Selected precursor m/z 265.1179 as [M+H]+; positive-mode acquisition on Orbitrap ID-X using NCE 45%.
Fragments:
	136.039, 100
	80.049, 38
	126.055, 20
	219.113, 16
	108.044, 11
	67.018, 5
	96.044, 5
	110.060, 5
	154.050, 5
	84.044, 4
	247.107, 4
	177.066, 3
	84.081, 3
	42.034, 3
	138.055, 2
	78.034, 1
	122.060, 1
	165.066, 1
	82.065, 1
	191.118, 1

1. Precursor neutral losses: CH2O2 (formic acid (or H2O + CO)) to 219.113
2. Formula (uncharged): C13H16N2O4
3. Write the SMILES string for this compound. c1cn(C)c(=O)cc1C(=O)N1CCCC(C(=O)O)C1
4. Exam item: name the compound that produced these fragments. 1-(1-methyl-2-oxo-1,2-dihydropyridine-4-carbonyl)piperidine-3-carboxylic acid
